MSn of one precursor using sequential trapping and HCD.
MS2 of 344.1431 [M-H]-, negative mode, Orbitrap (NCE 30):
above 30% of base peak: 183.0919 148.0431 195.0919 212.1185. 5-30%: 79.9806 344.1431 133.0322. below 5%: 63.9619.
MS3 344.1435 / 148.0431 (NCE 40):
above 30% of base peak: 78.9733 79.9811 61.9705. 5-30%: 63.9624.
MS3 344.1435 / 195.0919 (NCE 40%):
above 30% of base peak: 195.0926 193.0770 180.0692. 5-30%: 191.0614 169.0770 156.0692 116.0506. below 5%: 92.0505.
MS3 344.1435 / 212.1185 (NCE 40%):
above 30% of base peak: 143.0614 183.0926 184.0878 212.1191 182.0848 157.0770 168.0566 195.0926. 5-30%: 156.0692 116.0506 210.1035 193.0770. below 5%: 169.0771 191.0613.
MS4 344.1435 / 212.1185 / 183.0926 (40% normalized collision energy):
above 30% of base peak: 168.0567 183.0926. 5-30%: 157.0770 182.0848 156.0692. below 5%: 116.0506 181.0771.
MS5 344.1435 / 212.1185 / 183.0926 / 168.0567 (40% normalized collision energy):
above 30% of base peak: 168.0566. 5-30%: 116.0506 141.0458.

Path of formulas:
C18H22N3O2S-, minus C13H12N2 gives C5H10NO2S-
C18H22N3O2S-, minus C5H11NO2S gives C13H11N2-
C18H22N3O2S-, minus C5H8O2S gives C13H14N3-, minus CH3N gives C12H11N2-
Q: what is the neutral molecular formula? C18H23N3O2S
Connectivity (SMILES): O=S(=O)(CCC1CC1)N1CCCC1c1ncc(-c2ccccc2)[nH]1
